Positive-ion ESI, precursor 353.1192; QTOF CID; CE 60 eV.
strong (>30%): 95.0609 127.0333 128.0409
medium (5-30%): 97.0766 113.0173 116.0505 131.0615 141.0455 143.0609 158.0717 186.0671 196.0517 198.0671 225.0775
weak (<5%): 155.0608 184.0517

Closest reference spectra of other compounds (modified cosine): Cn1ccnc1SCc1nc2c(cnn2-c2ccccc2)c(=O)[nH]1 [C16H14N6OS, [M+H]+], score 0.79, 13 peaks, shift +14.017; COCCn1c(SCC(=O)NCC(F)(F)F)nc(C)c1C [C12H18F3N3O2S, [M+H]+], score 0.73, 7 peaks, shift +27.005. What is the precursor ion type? [M+H]+. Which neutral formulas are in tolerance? C10H22F2N2O7S (+1.0 ppm), C17H16N6OS (+3.7 ppm), C19H14F2N4O (-4.7 ppm), C16H20N2O5S (+7.5 ppm), C12H24F3O4PS (+9.7 ppm); 100 CHNOPSFCl formulas within 10 ppm. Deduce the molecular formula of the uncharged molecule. C17H16N6OS. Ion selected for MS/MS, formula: C17H17N6OS+. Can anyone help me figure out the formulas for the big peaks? 128.0409 C5H8N2S+; 127.0333 C5H7N2S+; 95.0609 C5H7N2+. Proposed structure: n1cc2c(=O)[nH]c(CSc3nc(C)c(C)[nH]3)nc2n1-c1ccccc1. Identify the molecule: 6-{[(4,5-dimethyl-1H-imidazol-2-yl)sulfanyl]methyl}-1-phenyl-1H,4H,5H-pyrazolo[3,4-d]pyrimidin-4-one.
